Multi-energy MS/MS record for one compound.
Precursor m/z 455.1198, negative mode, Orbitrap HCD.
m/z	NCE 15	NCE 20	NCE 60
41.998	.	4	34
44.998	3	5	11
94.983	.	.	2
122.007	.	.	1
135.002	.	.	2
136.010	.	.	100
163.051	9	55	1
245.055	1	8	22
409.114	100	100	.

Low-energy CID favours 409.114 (C21H18FN4O2S-), whereas high-energy CID favours 136.010 (C6H4N2S-).
State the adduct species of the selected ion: [M+HCOO]-
Peak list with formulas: 409.114 C21H18FN4O2S-; 245.055 C13H10FN2S-; 163.051 C8H7N2O2-; 136.010 C6H4N2S-; 41.998 CNO-
Write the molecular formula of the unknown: C21H19FN4O2S
Deduced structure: Cc1nn(Cc2ccc(F)cc2)c2sc(C(=O)NCCc3ccc(=O)[nH]c3)cc12
